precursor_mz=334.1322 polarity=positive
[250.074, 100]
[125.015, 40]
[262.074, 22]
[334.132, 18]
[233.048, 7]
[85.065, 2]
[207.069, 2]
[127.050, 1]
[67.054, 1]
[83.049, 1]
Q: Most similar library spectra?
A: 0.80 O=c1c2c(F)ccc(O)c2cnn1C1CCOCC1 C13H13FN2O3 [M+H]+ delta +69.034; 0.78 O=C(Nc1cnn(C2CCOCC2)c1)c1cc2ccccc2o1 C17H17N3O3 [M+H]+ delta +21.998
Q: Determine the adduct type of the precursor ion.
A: [M+H]+
Q: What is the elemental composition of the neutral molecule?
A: C17H20ClN3O2
Q: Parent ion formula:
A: C17H21ClN3O2+
Q: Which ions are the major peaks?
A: 262.074 C13H13ClN3O+; 250.074 C12H13ClN3O+; 125.015 C7H6Cl+
Q: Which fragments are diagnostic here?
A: 125.015 = chlorobenzyl
Q: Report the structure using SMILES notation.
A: Cc1cc(C(=O)NCc2ccccc2Cl)n(C2CCOCC2)n1
Q: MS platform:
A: Orbitrap ID-X
Q: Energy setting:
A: NCE 20
